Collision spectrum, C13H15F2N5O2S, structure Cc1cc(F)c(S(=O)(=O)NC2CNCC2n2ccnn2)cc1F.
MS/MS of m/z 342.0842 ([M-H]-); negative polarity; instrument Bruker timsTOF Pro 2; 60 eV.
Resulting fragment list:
large [above 30% of base peak] | 187.0676, 127.0365 [C7H5F2-], 124.0879 [C6H10N3-], 107.0302 [C7H4F-]
medium [5-30%] | 186.0599, 173.0520, 167.0609, 148.0562, 147.0487, 122.0716 [C6H8N3-], 87.0240 [C7H3-], 81.0460 [C4H5N2-]
CCS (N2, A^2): 171.5
